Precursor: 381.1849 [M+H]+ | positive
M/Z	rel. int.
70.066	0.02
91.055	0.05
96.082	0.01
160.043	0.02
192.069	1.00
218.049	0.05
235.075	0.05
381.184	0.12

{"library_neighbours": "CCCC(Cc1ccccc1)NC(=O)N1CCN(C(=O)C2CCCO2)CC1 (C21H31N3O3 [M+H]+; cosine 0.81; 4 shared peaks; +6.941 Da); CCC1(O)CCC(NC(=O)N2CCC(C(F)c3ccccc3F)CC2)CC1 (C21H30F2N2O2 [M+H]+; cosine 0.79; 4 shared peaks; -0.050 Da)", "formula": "C19H28N2O4S", "precursor_ion": "C19H29N2O4S+", "diagnostic_ions": "91.055 = benzyl/tropylium", "smiles": "CCC(CCc1ccccc1)NC(=O)N1CC2C(OC)CS(=O)(=O)C2C1", "instrument": "Bruker timsTOF Pro 2", "collision_energy": "stepped 20/40/60 eV", "ccs": "184.7"}
